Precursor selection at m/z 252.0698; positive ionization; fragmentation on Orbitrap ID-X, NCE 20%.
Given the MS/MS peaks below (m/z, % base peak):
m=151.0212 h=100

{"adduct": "[M+H]+", "formula": "C12H13NO3S", "smiles": "O=C(NC1(C(=O)O)CC1)c1cc2c(s1)CCC2"}
